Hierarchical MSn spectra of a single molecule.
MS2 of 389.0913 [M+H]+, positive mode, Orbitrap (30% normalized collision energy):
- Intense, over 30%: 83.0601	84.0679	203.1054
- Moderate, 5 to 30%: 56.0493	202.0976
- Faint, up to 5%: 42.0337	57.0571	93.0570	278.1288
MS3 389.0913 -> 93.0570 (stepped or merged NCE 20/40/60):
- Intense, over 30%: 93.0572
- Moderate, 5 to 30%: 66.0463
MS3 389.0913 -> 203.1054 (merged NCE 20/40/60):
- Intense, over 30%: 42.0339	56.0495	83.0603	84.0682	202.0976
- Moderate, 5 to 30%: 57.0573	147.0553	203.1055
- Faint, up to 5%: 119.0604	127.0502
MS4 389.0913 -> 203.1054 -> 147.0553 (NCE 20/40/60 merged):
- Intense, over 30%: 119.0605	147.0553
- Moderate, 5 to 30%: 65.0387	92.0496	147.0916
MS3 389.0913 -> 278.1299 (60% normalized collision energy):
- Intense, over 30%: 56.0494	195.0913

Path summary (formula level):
C17H17N4O5S+ -(C6H4NO4S)-> C11H13N3O+
FORMULA: C17H16N4O5S
SMILES: Cc1c(NS(=O)(=O)c2ccccc2[N+](=O)[O-])c(=O)n(-c2ccccc2)n1C
